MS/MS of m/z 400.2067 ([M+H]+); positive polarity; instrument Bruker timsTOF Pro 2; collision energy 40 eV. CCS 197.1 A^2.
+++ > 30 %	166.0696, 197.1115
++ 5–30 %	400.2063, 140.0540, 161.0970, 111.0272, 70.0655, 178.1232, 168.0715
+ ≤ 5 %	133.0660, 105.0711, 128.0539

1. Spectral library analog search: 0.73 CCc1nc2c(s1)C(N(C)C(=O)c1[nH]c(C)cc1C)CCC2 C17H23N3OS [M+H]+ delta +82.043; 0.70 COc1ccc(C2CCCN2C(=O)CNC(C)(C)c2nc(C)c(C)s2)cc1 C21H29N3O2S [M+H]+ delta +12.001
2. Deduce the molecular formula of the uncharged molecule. C22H29N3O2S
3. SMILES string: CCc1nc2c(s1)C(N(C)C(=O)NCC1(c3ccccc3OC)CC1)CCC2
